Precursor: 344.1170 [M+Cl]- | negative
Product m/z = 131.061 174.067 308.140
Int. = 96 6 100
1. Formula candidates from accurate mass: C18H19N3O2 (-0.4 ppm), C9H21FN7O2P (-0.8 ppm), C8H17F2N9O2 (+0.9 ppm); 14 CHNOPSFCl formulas within 5 ppm
2. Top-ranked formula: C18H19N3O2
3. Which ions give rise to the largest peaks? 308.140 C18H18N3O2-, 174.067 C9H8N3O-, 131.061 C8H7N2-
4. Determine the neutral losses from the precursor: ClH (hydrogen chloride) to 308.140
5. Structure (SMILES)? COc1cccc(CCNC(=O)Nc2c[nH]c3ccccc23)c1
6. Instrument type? Orbitrap ID-X, MSn scans merged into one pseudo-MS2
7. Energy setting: merged NCE 15/20/40/60
